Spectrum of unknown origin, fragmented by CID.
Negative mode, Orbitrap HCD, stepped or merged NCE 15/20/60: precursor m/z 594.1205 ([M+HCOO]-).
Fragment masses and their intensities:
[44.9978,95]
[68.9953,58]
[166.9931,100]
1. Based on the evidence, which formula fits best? C24H21F6NO7
2. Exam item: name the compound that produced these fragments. KML-29
3. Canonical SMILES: C1CN(C(=O)OC(C(F)(F)F)C(F)(F)F)CCC1C(O)(c1ccc2c(c1)OCO2)c1ccc2c(c1)OCO2
